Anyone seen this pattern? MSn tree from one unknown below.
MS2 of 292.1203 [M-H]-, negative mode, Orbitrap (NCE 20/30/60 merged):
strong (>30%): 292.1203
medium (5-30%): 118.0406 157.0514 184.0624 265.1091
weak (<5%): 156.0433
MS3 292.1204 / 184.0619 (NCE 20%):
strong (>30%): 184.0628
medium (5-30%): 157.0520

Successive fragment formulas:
C16H14N5O-, minus C7H8O gives C9H6N5-
1. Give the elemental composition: C16H15N5O
2. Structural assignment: CC1=C(C(=O)Nc2cnn(-c3ncccc3C#N)c2)CCC1
